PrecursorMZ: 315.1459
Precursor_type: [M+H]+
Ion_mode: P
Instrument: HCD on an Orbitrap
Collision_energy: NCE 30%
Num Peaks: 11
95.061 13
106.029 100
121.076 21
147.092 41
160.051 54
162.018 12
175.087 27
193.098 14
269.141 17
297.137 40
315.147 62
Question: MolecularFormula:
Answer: C16H18N4O3
Question: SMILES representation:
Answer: n1ccc(C(=O)N2CC(C(=O)O)CC(c3cnn(C)c3)C2)cc1
